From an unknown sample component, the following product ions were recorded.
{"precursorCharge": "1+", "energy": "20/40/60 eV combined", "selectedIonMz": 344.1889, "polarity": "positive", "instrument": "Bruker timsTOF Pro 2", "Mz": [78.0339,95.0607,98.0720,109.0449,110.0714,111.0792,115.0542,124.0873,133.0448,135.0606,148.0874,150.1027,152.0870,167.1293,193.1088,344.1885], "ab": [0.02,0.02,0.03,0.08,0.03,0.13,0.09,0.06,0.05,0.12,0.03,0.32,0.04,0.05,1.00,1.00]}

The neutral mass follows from [M+H]+ as 344.1889 - 1.0073 = 343.1816 Da.
Of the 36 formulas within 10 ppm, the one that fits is C18H22FN5O (+2.3 ppm, RDBE 10).
Fragment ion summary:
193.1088 C9H13N4O+, loss of C9H10FN
167.1293 C8H15N4+, loss of C10H8FNO
150.1027 C8H12N3+, loss of C10H11FN2O
135.0606 C9H8F+, loss of C9H15N5O
124.0873 C6H10N3+, loss of C12H13FN2O
115.0542 C9H7+, loss of C9H16FN5O
109.0449 C7H6F+, loss of C11H17N5O; fluorobenzyl
Everything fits C1C(NC(=O)NC2CC2c2cccc(F)c2)CCc2nc(CC)nn21, a C18H22FN5O molecule.
Be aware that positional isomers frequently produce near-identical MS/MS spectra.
